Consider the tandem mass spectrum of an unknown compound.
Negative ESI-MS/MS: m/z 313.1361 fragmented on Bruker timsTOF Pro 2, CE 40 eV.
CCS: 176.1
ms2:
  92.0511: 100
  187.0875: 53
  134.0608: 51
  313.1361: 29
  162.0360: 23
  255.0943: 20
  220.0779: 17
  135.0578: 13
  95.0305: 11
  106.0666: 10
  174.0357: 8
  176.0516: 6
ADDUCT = [M-H]-
FORMULA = C18H19FN2O2
SMILES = Cc1cc(C(=O)NC2(c3cccc(F)c3)CCOCC2)ccn1
